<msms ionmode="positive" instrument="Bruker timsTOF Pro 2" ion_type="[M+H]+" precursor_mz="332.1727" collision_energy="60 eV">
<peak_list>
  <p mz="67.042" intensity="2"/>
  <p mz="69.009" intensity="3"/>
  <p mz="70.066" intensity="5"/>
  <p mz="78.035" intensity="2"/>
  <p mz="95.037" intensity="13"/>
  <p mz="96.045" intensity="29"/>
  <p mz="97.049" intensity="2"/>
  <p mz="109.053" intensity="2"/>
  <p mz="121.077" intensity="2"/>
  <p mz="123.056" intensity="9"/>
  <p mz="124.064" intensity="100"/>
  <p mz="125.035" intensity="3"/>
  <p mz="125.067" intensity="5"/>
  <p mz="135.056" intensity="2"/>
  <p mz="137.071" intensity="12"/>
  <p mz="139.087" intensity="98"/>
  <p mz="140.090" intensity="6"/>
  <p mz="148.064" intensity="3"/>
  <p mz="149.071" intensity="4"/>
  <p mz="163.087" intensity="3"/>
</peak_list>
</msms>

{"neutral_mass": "331.1644", "precursor_ion": "C16H22N5O3+", "fragments": "139.087 C7H11N2O+; 137.071 C7H9N2O+; 123.056 C6H7N2O+; 96.045 C5H6NO+; 70.066 C4H8N+", "formula": "C16H21N5O3", "rdbe": "9", "smiles": "Cc1conc1NC(=O)N1CCC(Oc2cccnc2N(C)C)C1", "name": "3-{[2-(dimethylamino)pyridin-3-yl]oxy}-N-(4-methyl-1,2-oxazol-3-yl)pyrrolidine-1-carboxamide"}
